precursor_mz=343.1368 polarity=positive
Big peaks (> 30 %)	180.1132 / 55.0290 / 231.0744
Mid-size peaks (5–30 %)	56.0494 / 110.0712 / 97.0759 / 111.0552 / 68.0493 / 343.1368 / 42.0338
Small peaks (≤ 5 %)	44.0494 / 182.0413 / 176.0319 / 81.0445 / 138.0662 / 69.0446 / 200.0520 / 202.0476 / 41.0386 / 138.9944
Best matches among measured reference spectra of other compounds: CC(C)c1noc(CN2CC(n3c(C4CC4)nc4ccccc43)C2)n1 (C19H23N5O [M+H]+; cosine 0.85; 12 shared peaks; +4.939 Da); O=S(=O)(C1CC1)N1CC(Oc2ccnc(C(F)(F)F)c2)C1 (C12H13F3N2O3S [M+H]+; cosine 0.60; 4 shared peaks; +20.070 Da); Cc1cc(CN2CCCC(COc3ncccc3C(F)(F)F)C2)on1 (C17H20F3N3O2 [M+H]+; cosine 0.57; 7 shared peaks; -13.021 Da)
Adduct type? [M+H]+
Molecule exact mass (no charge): 342.1304
Possible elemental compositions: C11H24FN4O3PS (+1.3 ppm), C15H17F3N4O2 (-2.4 ppm), C11H23ClN4O6 (-3.2 ppm), C21H15FN4 (+4.2 ppm), C17H20F2O5 (+4.8 ppm); 33 CHNOPSFCl formulas within 5 ppm
Elemental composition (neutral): C15H17F3N4O2
Inferred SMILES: CC(C)c1noc(CN2CC(Oc3ccnc(C(F)(F)F)c3)C2)n1
Instrument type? Orbitrap ID-X
Which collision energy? NCE 15/20/60 merged
